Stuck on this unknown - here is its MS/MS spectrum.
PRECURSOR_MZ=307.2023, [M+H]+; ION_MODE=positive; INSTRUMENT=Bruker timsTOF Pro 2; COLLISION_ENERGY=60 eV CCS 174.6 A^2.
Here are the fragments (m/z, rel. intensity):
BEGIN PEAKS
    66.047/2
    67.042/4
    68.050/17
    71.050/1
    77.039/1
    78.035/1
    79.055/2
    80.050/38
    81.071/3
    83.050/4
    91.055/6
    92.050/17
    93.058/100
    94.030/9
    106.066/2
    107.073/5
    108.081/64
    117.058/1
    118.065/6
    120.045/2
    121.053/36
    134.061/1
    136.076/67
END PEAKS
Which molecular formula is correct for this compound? C17H26N2O3
Predicted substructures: amide, morpholine
What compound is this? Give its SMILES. CC(C)c1[nH]ccc1C(=O)N1CC(CC)OC2(CCOC2)C1
